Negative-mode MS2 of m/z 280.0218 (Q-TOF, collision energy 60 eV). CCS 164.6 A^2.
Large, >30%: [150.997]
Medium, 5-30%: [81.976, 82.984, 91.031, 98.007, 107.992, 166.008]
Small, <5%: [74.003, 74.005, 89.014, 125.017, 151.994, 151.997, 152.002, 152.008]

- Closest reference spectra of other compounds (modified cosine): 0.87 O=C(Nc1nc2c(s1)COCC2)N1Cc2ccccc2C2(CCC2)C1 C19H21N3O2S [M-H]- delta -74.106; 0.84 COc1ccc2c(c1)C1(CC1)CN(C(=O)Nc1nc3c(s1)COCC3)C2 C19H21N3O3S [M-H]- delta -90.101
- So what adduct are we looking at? [M-H]-
- Deduce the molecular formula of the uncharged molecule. C11H11N3O2S2
- Proposed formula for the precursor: C11H10N3O2S2-
- How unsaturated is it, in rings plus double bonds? 8
- Connectivity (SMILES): c12nc(NC(=O)c3cnc(C)s3)sc1COCC2
